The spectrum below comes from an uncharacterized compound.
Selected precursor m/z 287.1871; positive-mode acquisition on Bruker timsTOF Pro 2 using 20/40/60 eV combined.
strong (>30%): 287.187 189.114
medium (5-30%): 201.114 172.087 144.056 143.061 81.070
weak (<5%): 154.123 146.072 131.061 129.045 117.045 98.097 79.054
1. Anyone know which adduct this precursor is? [M+H]+
2. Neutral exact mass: 286.1794
3. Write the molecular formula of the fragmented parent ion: C16H23N4O+
4. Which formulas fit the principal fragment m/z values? 201.114 C11H13N4+, 189.114 C10H13N4+, 172.087 C10H10N3+, 144.056 C8H6N3+, 81.070 C6H9+
5. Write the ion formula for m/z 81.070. C6H9+
6. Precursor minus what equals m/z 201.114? C5H10O
7. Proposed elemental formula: C16H22N4O
8. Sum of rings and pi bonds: 8
9. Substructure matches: aniline nitrogen; benzene ring; pyrimidine
10. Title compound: N4,N4-dimethyl-N2-(oxepan-4-yl)quinazoline-2,4-diamine
11. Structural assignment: CN(C)c1nc(NC2CCCOCC2)nc2ccccc12
